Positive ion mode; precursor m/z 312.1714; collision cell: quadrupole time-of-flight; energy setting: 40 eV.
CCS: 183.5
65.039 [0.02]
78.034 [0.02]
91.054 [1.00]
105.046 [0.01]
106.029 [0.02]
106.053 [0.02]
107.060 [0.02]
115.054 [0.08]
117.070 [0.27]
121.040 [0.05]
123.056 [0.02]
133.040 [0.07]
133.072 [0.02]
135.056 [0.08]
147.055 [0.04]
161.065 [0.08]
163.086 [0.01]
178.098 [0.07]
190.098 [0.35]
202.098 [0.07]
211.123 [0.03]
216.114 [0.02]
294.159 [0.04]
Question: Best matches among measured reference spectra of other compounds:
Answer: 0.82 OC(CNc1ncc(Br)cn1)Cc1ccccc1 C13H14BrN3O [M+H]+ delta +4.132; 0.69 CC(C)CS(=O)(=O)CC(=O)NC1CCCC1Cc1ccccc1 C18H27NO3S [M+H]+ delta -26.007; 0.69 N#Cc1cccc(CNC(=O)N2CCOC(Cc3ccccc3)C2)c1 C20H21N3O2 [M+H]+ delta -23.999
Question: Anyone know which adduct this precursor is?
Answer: [M+H]+
Question: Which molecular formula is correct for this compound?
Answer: C18H21N3O2
Question: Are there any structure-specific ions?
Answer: 91.054 = benzyl/tropylium
Question: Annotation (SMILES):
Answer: C=CCNC(=O)c1ccc(NCC(O)Cc2ccccc2)nc1
